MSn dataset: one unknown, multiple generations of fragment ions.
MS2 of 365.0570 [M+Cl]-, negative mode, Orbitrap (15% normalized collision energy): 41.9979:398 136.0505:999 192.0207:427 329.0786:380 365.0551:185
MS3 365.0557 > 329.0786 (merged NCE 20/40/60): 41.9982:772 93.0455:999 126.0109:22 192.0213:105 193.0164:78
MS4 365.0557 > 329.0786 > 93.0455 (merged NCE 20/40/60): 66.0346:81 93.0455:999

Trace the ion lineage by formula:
C16H15Cl2N4O2- -(ClH)-> C16H14ClN4O2- -(C11H9ClN2O2)-> C5H5N2-
FORMULA: C16H15ClN4O2
SMILES: O=C(Nc1cccnc1)NC1CC(=O)N(c2ccc(Cl)cc2)C1
